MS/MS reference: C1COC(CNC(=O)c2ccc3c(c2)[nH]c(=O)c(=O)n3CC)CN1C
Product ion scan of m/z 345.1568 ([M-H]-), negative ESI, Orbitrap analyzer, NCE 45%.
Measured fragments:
317.161:999[C16H21N4O3-] 289.130:658[C14H17N4O3-] 288.122:89 287.150:32[C15H19N4O2-] 273.135:65[C14H17N4O2-] 242.092:23[C13H12N3O2-] 216.077:34[C11H10N3O2-] 161.071:85[C9H9N2O-] 133.040:72[C7H5N2O-]
